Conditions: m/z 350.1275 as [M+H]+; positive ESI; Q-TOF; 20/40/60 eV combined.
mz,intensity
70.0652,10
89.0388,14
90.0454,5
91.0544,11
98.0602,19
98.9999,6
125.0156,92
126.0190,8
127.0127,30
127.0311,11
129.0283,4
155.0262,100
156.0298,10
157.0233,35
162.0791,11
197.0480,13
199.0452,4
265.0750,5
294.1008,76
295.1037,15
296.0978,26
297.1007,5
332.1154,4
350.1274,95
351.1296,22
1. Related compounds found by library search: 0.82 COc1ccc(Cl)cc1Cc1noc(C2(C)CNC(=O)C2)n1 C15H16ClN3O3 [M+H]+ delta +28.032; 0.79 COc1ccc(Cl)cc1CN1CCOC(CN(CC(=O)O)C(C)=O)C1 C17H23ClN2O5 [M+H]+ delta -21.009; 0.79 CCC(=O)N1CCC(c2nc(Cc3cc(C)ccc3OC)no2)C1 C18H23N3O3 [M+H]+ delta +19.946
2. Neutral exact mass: 349.1193
3. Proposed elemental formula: C17H20ClN3O3
4. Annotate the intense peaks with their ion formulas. 294.1008 C14H17ClN3O2+, 155.0262 C8H8ClO+, 125.0156 C7H6Cl+, 98.0602 C5H8NO+, 89.0388 C7H5+
5. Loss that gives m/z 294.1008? C3H4O
6. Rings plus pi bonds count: 9
7. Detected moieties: amide, methoxy, benzene ring, pyrrolidine, aryl chloride
8. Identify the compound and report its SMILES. o1nc(Cc2cc(Cl)ccc2OC)nc1C1CCN(C(=O)CC)C1
